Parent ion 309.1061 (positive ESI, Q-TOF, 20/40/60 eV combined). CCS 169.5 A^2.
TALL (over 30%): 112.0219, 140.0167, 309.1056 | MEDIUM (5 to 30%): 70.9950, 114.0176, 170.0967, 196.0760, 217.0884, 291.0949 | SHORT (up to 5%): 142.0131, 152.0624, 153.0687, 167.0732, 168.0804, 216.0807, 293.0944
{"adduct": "[M+H]+", "formula": "C18H16N2OS", "smiles": "Cc1nc(CC(=O)Nc2ccccc2-c2ccccc2)cs1", "name": "N-{[1,1'-biphenyl]-2-yl}-2-(2-methyl-1,3-thiazol-4-yl)acetamide"}
